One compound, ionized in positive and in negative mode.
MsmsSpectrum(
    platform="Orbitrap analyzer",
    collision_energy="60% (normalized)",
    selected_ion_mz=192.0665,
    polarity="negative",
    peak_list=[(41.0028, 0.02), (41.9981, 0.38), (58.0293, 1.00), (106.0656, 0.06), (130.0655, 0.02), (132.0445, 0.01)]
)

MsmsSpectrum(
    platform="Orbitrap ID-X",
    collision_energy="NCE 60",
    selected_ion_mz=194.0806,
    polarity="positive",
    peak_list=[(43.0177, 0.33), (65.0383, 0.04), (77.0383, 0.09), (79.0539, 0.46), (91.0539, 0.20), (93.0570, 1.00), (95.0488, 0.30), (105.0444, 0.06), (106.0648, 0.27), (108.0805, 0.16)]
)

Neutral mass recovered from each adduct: 193.0738 from 192.0665 as [M-H]-, 193.0733 from 194.0806 as [M+H]+.
Chemical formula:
C10H11NO3
For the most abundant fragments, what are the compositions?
from the [M+H]+ precursor, 106.0648 C7H8N+; 95.0488 C6H7O+; 93.0570 C6H7N+; 79.0539 C6H7+; 43.0177 C2H3O+
Compound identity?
3-acetamido-4-methylbenzoic acid
Q: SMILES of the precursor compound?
CC(=O)Nc1cc(C(=O)O)ccc1C
